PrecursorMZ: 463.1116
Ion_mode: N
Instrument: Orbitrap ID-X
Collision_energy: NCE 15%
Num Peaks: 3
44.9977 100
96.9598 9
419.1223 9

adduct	[M+HCOO]-
candidate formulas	C19H22N4O3S2 (+0.2 ppm), C17H16F2N8OS (-0.4 ppm), C18H26O7S2 (+3.4 ppm); 113 CHNOPSFCl formulas within 5 ppm
formula	C19H22N4O3S2
smiles	c1cc(C)c(Cn2nc3ccc(S(=O)(=O)N4CCSCC4)cn3c2=O)cc1C
